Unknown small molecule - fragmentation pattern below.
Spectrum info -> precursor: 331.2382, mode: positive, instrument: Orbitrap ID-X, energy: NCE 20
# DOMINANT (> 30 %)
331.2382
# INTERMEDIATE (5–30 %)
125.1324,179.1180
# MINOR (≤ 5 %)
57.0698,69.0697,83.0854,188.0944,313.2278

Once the [M+H]+ adduct is accounted for, M = 331.2382 - 1.0073 = 330.2309 Da.
Accurate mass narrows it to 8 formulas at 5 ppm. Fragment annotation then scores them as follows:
C20H30N2O2 +0.6 ppm, 100%
C13H30N8S -1.5 ppm, 66%
C15H31ClN6 +3.2 ppm, 84%
C18H35O3P -4.4 ppm, 66%
C19H35ClO2 -4.9 ppm, 66%
Second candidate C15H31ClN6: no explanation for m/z 313.2278. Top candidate C20H30N2O2: C20H29N2O+.
C20H30N2O2 accounts for the largest share of fragment intensity and is selected (+0.6 ppm, RDBE 7).
My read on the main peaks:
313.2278 C20H29N2O+, loss of water (H2O)
179.1180 C10H15N2O+, loss of C10H16O
125.1324 C9H17+, loss of C11H14N2O2
69.0697 C5H9+, loss of C15H22N2O2
Explained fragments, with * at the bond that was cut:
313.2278 *CCN(CC*)c1ccccc1NC(=O)C1CCC(CCC)CC1
179.1180 *Nc1ccccc1N1CCOCC1
125.1324 *C1CCC(CCC)CC1
Spectrum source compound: CCCC1CCC(C(=O)Nc2ccccc2N2CCOCC2)CC1, C20H30N2O2.
